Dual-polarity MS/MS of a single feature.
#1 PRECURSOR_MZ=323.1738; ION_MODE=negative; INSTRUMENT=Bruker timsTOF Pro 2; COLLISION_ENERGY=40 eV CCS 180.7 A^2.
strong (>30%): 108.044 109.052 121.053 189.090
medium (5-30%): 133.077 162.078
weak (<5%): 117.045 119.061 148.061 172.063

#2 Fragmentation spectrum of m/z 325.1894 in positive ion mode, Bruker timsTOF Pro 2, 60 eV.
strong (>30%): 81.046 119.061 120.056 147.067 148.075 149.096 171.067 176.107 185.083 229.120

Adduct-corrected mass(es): 324.1811 from 323.1738 as [M-H]-; 324.1821 from 325.1894 as [M+H]+.
Q: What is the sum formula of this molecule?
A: C16H20N8
Q: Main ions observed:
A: from the [M+H]+ precursor, 229.120 C11H13N6+, 185.083 C10H9N4+, 149.096 C8H11N3+, 120.056 C6H6N3+, 81.046 C4H5N2+
Q: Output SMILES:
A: Cc1cc(N)n(-c2cc(N3CCCCC3c3ncc[nH]3)ncn2)n1
